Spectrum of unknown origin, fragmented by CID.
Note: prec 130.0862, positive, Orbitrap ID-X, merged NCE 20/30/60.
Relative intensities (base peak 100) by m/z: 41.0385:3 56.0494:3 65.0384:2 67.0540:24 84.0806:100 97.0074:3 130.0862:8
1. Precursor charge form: [M+H]+
2. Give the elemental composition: C6H11NO2
3. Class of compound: Carboxylic acids and derivatives / Amino acids, peptides, and analogues
4. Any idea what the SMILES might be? NC1(C(=O)O)CCCC1
5. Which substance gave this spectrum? cycloleucine
6. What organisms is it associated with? Streptomyces hydrogenans
